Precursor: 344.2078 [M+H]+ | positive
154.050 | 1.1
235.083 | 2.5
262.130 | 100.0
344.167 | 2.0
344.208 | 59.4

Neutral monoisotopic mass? 343.2008. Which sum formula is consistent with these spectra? C18H25N5O2. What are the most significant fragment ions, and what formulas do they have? 262.130 C12H16N5O2+. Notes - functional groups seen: amide; pyrazole; pyrimidine. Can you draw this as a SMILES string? CCN(C(=O)c1cc(=O)n(-c2nc(C)cc(C)n2)[nH]1)C1CCCCC1. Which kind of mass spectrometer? Orbitrap ID-X. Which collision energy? NCE 15.
